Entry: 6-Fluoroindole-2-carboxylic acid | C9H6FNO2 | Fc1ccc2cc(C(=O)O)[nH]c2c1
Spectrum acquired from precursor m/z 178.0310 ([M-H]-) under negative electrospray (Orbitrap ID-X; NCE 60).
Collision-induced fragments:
major (above 30% of base peak) | 114.035,134.041
moderate (5-30%) | 64.019
